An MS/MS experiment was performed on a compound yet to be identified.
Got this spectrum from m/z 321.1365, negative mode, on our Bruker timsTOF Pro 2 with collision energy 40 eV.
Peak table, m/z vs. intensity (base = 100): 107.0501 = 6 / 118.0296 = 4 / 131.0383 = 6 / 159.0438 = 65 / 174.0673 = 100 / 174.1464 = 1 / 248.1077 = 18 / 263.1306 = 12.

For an [M-H]- ion, the uncharged species has mass 321.1365 + 1.0073 = 322.1438 Da.
Even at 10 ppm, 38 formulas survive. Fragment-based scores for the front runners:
C13H21F3N4S -0.4 ppm, 99%
C15H19FN4O3 -1.1 ppm, 99%
C18H18N4O2 +2.5 ppm, 99%
C13H16F2N8 -8.8 ppm, 99%
Coverage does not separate C18H18N4O2 from C13H16F2N8; the formula is C18H18N4O2 (+2.5 ppm, RDBE 12).
Sub-formulas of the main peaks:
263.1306 C16H15N4-, loss of C2H2O2
174.0673 C9H8N3O-, loss of C9H9NO
118.0296 C7H4NO-, loss of C11H13N3O
107.0501 C7H7O-, loss of C11H10N4O
Pieces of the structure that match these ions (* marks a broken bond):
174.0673 *Oc1ccc(-c2ncnn2C)cc1
118.0296 *C(=O)Nc1cccc(*)c1
107.0501 *COc1ccc(*)cc1
Taken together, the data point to 2-[4-(1-methyl-1H-1,2,4-triazol-5-yl)phenoxy]-N-(3-methylphenyl)acetamide (C18H18N4O2; Cc1cccc(NC(=O)COc2ccc(-c3ncnn3C)cc2)c1).
